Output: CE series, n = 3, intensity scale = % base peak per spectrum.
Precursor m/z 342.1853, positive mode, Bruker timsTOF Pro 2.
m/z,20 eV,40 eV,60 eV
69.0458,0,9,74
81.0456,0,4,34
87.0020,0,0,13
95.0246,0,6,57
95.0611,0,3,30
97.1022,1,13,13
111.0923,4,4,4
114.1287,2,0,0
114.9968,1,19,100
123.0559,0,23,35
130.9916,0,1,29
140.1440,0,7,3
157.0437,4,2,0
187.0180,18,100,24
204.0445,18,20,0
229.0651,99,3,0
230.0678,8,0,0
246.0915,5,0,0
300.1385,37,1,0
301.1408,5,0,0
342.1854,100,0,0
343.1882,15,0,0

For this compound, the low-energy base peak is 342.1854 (C16H28N3O3S+) and the high-energy base peak is 114.9968 (C3H3N2OS+).
ADDUCT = [M+H]+
FRAGMENTS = 300.1385 C13H22N3O3S+; 229.0651 C9H13N2O3S+; 130.9916 C3H3N2O2S+; 114.9968 C3H3N2OS+; 97.1022 C7H13+; 95.0611 C5H7N2+; 87.0020 C2H3N2S+; 69.0458 C3H5N2+
FORMULA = C16H27N3O3S
SMILES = CC1CCCCC1NC(=O)C(C)S(=O)(=O)c1nccn1C(C)C
